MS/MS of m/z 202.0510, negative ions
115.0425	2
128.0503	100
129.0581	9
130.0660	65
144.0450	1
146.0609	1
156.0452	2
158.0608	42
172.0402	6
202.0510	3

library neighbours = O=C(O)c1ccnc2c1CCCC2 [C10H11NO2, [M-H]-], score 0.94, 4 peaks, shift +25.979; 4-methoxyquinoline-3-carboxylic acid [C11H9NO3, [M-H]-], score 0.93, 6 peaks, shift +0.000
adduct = [M-H]-
formula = C11H9NO3
fragments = 172.0402 C10H6NO2-; 158.0608 C10H8NO-; 130.0660 C9H8N-; 129.0581 C9H7N-; 128.0503 C9H6N-
smiles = COc1cnc2ccccc2c1C(=O)O
instrument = Orbitrap ID-X, MSn scans merged into one pseudo-MS2
collision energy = stepped or merged NCE 15/20/40/60
